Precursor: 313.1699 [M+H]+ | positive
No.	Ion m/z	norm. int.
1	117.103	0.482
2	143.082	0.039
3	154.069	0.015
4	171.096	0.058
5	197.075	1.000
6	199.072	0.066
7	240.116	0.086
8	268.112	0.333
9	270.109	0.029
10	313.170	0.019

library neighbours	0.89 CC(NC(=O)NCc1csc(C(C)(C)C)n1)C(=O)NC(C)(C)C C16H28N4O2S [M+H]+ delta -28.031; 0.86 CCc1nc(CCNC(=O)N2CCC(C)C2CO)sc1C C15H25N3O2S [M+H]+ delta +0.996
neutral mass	312.1620
candidate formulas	C14H24N4O2S (+2.0 ppm), C13H29ClN2O2S (-3.9 ppm), C15H25N2O3P (+7.5 ppm); 29 CHNOPSFCl formulas within 10 ppm
formula	C14H24N4O2S
fragments	268.112 C12H18N3O2S+, 197.075 C9H13N2OS+, 117.103 C5H13N2O+
neutral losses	C2H7N (dimethylamine or ethylamine) to 268.112
smiles	CC(NC(=O)NCCc1csc(C(C)C)n1)C(=O)N(C)C
instrument	Bruker timsTOF Pro 2
collision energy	20 eV
ccs	173.2
